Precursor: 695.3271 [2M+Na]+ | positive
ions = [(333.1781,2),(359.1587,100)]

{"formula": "C17H24N2O5", "instrument": "Bruker timsTOF Pro 2", "collision_energy": "40 eV", "ccs": "240.6"}
